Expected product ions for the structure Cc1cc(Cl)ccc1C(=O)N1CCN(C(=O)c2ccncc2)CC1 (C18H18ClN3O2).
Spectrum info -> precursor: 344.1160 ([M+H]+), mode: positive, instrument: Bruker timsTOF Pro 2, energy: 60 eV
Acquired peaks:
78.034 (3, C5H4N+), 79.042 (26, C5H5N+), 80.050 (29, C5H6N+), 89.039 (11, C7H5+), 90.047 (4, C7H6+), 93.058 (3), 94.066 (17), 99.000 (7), 121.077 (16, C7H9N2+), 125.016 (100, C7H6Cl+), 135.056 (2, C7H7N2O+), 149.072 (3), 153.011 (77, C8H6ClO+), 222.069 (5, C12H13ClNO+)
